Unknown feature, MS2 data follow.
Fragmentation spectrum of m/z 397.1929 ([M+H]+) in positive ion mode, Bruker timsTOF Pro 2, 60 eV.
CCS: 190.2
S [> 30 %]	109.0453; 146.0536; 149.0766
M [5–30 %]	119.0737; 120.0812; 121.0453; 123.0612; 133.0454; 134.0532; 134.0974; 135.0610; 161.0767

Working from [M+H]+: M = 397.1929 - 1.0073 = 396.1856 Da.
Taking C23H25FN2O3 from the 90 candidates at 10 ppm (+1.8 ppm error, RDBE 12).
Fragment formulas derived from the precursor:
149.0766 C10H10F+, loss of C13H16N2O3
146.0536 C10H7F+, loss of C13H19N2O3
135.0610 C9H8F+, loss of C14H18N2O3
134.0532 C9H7F+, loss of C14H19N2O3
133.0454 C9H6F+, loss of C14H20N2O3
123.0612 C8H8F+, loss of C15H18N2O3
121.0453 C8H6F+, loss of C15H20N2O3
120.0812 C8H10N+, loss of C15H16FNO3
109.0453 C7H6F+, loss of C16H20N2O3; fluorobenzyl
Each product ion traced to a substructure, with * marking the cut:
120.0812 *CN(*)c1ccc(C)cc1
The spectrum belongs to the C23H25FN2O3 compound C1CC(C(=O)N2CCN(c3ccc(C)cc3)C(=O)C2)(c2cccc(F)c2)CCO1.
